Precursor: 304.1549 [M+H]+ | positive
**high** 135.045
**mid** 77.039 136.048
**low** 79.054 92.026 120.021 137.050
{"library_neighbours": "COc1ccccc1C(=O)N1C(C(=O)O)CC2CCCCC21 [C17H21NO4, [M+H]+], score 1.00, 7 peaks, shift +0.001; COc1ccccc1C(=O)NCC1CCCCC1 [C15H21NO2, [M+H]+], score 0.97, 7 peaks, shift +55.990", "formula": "C17H21NO4", "fragments": "135.045 C8H7O2+, 77.039 C6H5+", "diagnostic_ions": "135.045 = methylenedioxybenzyl or methoxybenzoyl; 77.039 = phenyl", "smiles": "COc1ccccc1C(=O)N1CCC(C(=O)O)C2CCCC21", "name": "1-(2-methoxybenzoyl)-octahydro-1H-cyclopenta[b]pyridine-4-carboxylic acid", "instrument": "Bruker timsTOF Pro 2", "collision_energy": "40 eV", "ccs": "168.5"}
